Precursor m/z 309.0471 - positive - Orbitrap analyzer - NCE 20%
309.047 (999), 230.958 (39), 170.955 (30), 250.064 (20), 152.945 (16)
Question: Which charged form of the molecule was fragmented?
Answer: [M+H]+
Question: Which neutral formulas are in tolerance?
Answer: C11H14ClFN2O3S (+0.2 ppm), C12H12N4O2S2 (-1.1 ppm), C11H11ClF6O (-1.4 ppm), C10H13ClN2O7 (-4.2 ppm), C6H18Cl2N6S2 (-4.3 ppm); 44 CHNOPSFCl formulas within 5 ppm
Question: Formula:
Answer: C12H12N4O2S2
Question: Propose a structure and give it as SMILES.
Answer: CCCc1nnc(NC2=NS(=O)(=O)c3ccccc32)s1
